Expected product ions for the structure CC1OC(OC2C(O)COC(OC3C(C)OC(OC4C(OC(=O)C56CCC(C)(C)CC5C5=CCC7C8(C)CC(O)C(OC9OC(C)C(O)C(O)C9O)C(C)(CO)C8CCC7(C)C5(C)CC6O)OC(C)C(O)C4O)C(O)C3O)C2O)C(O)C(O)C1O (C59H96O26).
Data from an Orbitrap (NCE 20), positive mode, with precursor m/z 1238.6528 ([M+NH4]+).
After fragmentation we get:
strong (>30%): 111.0437 239.0914 257.1022 293.1234 487.3419
medium (5-30%): 129.0546 275.1126 469.3293
